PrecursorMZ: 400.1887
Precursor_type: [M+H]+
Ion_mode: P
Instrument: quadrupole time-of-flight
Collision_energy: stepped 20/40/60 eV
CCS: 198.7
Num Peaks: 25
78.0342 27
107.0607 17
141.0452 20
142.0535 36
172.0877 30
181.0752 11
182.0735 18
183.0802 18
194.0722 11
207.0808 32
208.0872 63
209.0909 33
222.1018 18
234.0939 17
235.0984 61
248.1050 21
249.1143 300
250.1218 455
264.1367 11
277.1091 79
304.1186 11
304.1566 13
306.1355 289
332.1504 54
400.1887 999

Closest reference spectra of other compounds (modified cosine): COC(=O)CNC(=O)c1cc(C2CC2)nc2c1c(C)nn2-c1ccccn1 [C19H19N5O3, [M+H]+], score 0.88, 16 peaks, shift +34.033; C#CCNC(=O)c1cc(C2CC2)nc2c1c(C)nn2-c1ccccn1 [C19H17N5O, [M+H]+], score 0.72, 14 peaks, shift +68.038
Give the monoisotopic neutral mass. 399.1808
Candidate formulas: C22H21N7O (+1.7 ppm), C14H22F5N7O (+2.1 ppm), C17H27FN5O3P (-5.3 ppm), C13H26F5N3O5 (+5.4 ppm), C14H27F6N3OS (+8.8 ppm); 87 CHNOPSFCl formulas within 10 ppm
Which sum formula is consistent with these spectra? C22H21N7O
Can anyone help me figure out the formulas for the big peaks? 332.1504 C19H18N5O+, 306.1355 C17H16N5O+, 277.1091 C16H13N4O+, 249.1143 C15H13N4+, 235.0984 C14H11N4+
IHD? 16
Q: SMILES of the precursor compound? Cc1nn(-c2ccccn2)c2nc(C3CC3)cc(C(=O)N3CC(n4cccn4)C3)c12
